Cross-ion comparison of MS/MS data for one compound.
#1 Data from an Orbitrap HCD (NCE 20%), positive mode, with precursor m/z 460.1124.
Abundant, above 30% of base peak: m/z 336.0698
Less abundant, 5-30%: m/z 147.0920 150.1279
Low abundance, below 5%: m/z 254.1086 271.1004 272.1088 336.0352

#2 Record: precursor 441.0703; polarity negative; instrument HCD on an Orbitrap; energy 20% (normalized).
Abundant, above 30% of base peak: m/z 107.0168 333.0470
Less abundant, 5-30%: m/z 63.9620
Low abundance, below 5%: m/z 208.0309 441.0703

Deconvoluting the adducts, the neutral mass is 442.0786 from 460.1124 as [M+NH4]+, 442.0776 from 441.0703 as [M-H]-.
formula: C19H23ClN2O4S2
fragments: from the [M-H]- precursor, 333.0470 C16H14ClN2O2S-; 107.0168 C3H7O2S-; 63.9620 O2S-
smiles: CCCS(=O)(=O)N1CCCc2cc(NS(=O)(=O)Cc3ccccc3Cl)ccc21
